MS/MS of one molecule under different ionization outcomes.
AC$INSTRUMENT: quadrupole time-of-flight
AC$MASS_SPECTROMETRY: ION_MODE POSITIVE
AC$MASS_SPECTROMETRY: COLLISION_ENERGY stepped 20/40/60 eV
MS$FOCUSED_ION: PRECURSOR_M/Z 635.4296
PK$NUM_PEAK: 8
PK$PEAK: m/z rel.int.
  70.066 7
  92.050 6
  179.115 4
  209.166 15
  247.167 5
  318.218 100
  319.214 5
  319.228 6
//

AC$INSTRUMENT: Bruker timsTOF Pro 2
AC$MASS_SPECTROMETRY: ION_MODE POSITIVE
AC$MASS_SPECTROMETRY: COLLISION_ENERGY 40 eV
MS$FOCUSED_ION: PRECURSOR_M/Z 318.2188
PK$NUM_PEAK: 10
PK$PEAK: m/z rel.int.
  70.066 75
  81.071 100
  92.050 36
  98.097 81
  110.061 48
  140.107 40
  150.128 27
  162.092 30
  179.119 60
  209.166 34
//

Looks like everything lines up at 317.2112 from 635.4296 as [2M+H]+, 317.2115 from 318.2188 as [M+H]+ neutral.
Q: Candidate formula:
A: C18H27N3O2
Q: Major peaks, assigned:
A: from the [2M+H]+ precursor, 318.218 C18H28N3O2+; 209.166 C12H21N2O+; 92.050 C6H6N+; 70.066 C4H8N+
Q: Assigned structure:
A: CC(=O)NC1CCC(NC2CCCOC2c2ccncc2)CC1
Q: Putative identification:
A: N-(4-{[(2R,3S)-2-(pyridin-4-yl)oxan-3-yl]amino}cyclohexyl)acetamide
